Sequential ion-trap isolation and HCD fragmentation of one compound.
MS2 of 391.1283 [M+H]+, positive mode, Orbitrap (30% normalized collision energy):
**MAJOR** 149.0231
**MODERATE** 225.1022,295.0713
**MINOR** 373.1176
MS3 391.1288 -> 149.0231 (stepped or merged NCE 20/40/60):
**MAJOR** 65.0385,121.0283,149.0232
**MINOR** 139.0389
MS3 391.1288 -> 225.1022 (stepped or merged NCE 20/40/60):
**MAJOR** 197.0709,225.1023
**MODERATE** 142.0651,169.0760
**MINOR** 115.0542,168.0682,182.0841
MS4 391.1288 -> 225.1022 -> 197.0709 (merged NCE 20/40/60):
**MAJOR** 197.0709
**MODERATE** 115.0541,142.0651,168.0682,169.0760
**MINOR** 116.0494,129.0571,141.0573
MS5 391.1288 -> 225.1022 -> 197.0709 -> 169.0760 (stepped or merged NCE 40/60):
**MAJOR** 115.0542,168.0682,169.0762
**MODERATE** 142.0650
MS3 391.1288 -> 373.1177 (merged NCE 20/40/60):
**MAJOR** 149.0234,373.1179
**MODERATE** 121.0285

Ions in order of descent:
C22H19N2O5+ -(C14H14N2O2)-> C8H5O3+
C22H19N2O5+ -(C8H6O4)-> C14H13N2O+ -(C2H4)-> C12H9N2O+ -(CO)-> C11H9N2+
C22H19N2O5+ -(H2O)-> C22H17N2O4+
Assigned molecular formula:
C22H18N2O5
Enter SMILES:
O=C(Nc1ccc2c(c1)N(C(=O)c1ccco1)CCC2)c1ccc2c(c1)OCO2
